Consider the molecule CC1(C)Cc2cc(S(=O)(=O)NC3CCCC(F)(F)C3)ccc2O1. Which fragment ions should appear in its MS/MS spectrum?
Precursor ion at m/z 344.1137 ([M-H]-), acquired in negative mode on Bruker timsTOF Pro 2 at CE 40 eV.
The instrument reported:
BIG PEAKS (over 30%): 211.043 226.055 252.071 324.109. MID-SIZE PEAKS (5 to 30%): 147.081 304.102 344.114. SMALL PEAKS (up to 5%): 146.073.
CCS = 183.8
